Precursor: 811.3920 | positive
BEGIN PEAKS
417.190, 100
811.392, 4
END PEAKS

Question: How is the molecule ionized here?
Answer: [2M+Na]+
Question: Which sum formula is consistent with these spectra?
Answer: C22H26N4O3
Question: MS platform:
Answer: Bruker timsTOF Pro 2
Question: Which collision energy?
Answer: 20 eV
Question: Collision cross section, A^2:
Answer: 282.1
